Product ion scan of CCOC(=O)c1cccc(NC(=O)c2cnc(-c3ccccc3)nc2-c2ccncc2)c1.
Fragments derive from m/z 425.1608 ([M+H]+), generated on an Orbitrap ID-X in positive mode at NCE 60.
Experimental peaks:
260.0818 (100, C16H10N3O+), 324.1130 (10), 397.1290 (5, C23H17N4O3+), 205.0761 (4), 351.1235 (4, C22H15N4O+), 247.0863 (4), 282.1031 (2), 221.0712 (2)
